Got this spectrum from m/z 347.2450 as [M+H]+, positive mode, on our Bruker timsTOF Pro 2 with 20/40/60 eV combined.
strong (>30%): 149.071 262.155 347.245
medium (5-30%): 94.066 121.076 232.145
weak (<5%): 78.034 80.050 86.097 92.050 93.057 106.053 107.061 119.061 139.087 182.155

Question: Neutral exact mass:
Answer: 346.2369
Question: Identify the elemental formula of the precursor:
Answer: C19H31N4O2+
Question: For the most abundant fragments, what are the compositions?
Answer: 262.155 C14H20N3O2+, 149.071 C8H9N2O+, 121.076 C7H9N2+
Question: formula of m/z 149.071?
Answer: C8H9N2O+
Question: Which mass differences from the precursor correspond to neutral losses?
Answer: C5H11N (piperidine) to 262.155
Question: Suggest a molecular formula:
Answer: C19H30N4O2
Question: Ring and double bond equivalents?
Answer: 7
Question: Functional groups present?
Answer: amide, tertiary amine, aniline nitrogen, pyridine, piperidine
Question: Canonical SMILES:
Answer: CN(C)c1ccncc1C(=O)NCC1(N2CCCCC2)CCOCC1
